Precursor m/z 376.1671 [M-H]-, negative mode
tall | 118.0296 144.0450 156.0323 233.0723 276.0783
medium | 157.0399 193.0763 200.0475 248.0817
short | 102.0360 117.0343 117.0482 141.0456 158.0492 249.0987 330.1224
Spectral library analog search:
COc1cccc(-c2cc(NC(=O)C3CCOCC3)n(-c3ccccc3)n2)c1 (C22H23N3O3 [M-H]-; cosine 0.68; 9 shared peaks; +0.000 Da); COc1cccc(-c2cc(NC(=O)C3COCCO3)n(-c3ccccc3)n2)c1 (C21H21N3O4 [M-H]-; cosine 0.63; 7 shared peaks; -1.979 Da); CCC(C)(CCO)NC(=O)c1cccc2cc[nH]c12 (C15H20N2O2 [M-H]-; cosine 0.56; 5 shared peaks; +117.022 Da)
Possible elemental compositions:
C11H28FN5O6S (-0.1 ppm), C22H23N3O3 (+1.2 ppm), C11H23N9O6 (-7.3 ppm), C12H27N9OS2 (-9.6 ppm); 74 CHNOPSFCl formulas within 10 ppm
Empirical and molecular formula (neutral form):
C22H23N3O3
Major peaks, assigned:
330.1224 C20H16N3O2-; 276.0783 C16H10N3O2-; 248.0817 C15H10N3O-; 233.0723 C15H9N2O-; 141.0456 C9H5N2-
Identified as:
N-[3-(2-methoxyphenyl)-1-phenyl-1H-pyrazol-5-yl]oxane-4-carboxamide
What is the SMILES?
c1cccc(OC)c1-c1cc(NC(=O)C2CCOCC2)n(-c2ccccc2)n1
Instrument:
Bruker timsTOF Pro 2
CE:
60 eV
Collision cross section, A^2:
199.7
